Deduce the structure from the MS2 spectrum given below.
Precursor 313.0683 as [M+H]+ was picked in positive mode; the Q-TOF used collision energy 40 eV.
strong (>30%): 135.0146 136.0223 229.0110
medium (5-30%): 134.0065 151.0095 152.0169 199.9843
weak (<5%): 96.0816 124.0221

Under [M+H]+, neutral M equals 313.0683 - 1.0073 = 312.0610 Da.
Formula: C13H16N2O3S2, +2.5 ppm, RDBE 7 (one of 74 candidates at 10 ppm).
Subformula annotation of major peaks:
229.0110 C8H9N2O2S2+, loss of C5H8O
199.9843 C7H6NO2S2+, loss of C6H11NO
136.0223 C7H6NS+, loss of C6H11NO3S
135.0146 C7H5NS+, loss of C6H12NO3S
134.0065 C7H4NS+, loss of C6H13NO3S
124.0221 C6H6NS+, loss of C7H11NO3S
The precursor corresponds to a C13H16N2O3S2 species with structure c1(S(=O)(=O)N(C)C2(CO)CCC2)cnc2ccsc2c1.
